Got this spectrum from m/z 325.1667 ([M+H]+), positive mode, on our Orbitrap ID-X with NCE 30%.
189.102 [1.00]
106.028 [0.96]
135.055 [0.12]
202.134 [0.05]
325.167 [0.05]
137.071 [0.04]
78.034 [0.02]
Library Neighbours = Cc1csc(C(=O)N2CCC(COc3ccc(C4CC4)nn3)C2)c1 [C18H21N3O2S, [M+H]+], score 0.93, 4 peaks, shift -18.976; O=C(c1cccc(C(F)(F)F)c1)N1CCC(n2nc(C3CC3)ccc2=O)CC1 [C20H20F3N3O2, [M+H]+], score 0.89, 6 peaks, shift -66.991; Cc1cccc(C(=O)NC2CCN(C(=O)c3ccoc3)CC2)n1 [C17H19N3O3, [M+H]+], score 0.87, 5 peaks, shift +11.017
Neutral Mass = 324.1586
Formula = C18H20N4O2
